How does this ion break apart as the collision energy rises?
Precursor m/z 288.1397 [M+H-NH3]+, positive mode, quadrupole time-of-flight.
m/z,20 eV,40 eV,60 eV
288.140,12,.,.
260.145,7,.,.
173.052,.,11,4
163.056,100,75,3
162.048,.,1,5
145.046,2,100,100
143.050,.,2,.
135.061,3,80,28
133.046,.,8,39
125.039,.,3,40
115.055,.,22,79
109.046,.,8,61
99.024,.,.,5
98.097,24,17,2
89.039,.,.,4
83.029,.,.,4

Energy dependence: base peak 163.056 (C10H8FO+) at low CE -> 145.046 (C10H6F+) at high CE.
So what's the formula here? C17H21FN2O2. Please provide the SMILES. NC(=O)CN(C(=O)C1CC1c1ccc(F)cc1)C1CCCC1.
